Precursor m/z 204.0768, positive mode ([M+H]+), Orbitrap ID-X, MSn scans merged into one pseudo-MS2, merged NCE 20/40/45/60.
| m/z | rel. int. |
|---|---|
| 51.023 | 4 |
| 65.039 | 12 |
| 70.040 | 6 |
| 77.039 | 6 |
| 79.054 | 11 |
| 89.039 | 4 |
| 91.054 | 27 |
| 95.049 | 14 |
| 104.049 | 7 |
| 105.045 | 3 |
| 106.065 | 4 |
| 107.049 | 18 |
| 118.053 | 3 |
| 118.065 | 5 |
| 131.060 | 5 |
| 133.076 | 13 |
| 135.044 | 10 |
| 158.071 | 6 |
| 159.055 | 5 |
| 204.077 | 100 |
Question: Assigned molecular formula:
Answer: C10H9N3O2
Question: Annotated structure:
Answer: Cc1cc(C(=O)O)ccc1-n1cncn1
